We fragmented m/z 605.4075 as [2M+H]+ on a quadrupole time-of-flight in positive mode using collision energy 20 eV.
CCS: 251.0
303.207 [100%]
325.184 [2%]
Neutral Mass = 302.1994
Formula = C18H26N2O2
Fragments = 303.207 C18H27N2O2+
